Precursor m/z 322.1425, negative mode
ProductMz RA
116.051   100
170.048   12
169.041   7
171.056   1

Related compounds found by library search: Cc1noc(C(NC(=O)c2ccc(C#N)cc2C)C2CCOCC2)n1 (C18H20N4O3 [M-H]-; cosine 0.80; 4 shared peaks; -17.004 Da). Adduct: [M-H]-. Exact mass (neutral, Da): 323.1495. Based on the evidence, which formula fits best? C16H17N7O. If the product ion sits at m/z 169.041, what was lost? C6H11N5. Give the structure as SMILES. O=C(c1ccnn1-c1ccccc1)N1CCCC(c2nnn[nH]2)C1. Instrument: Bruker timsTOF Pro 2. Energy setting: 40 eV. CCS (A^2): 176.5.
